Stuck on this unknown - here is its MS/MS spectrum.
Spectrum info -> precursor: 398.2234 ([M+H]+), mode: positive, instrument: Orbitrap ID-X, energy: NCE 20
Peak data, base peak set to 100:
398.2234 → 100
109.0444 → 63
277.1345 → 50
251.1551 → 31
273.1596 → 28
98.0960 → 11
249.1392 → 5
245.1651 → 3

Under [M+H]+, neutral M equals 398.2234 - 1.0073 = 397.2161 Da.
Formula: C23H28FN3O2, -1.1 ppm, RDBE 11 (one of 27 candidates at 5 ppm).
The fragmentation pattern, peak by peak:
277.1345 C15H18FN2O2+, loss of C8H11N
273.1596 C16H21N2O2+, loss of C7H8FN
251.1551 C14H20FN2O+, loss of C9H9NO
109.0444 C7H6F+, loss of C16H23N3O2; fluorobenzyl
98.0960 C6H12N+, loss of C17H17FN2O2
Everything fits N3-[(4-FLUOROPHENYL)METHYL]-3-METHYL-N1-(2-PHENYLETHYL)PIPERIDINE-1,3-DICARBOXAMIDE, C23H28FN3O2, SMILES CC1(C(=O)NCc2ccc(F)cc2)CCCN(C(=O)NCCc2ccccc2)C1.
